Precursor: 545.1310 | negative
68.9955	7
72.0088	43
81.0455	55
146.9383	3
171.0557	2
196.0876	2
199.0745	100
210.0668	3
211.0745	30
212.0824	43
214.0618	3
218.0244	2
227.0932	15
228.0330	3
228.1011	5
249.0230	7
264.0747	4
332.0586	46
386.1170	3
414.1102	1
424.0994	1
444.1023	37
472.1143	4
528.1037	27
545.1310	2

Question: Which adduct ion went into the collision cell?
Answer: [M-H]-
Question: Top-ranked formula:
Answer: C25H22ClF3N6O3
Question: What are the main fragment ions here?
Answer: 212.0824 C12H10N3O-, 81.0455 C4H5N2-, 72.0088 C2H2NO2-
Question: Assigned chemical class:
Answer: Amino acids, peptides, and analogues
Question: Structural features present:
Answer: carboxylic acid, primary amine, benzene ring, pyrazole, pyrimidine, trifluoromethyl, aryl chloride
Question: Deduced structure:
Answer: c1cc(-c2cc(OC(c3ccc(Cl)cc3-n3ccc(C)n3)C(F)(F)F)nc(N)n2)ccc1CC(N)C(=O)O
Question: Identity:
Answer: Telotristat
Question: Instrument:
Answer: Orbitrap ID-X
Question: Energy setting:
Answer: 30% (normalized)
